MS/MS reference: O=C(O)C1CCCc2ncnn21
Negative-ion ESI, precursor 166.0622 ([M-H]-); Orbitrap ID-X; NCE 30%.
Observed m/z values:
{"mz_array": [52.0188, 94.0405, 120.0561, 122.0717, 166.0614],
 "intensity_array": [343, 999, 467, 183, 143],
 "ann": ["", "C4H4N3-", "C6H6N3-", "C6H8N3-", "C7H8N3O2-"]}
